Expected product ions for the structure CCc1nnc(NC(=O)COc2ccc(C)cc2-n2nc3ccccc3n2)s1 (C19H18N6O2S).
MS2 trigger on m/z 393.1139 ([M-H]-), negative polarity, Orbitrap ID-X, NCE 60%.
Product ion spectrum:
- 30-100%: 118.040,224.081
- 5-30%: 181.052,195.067
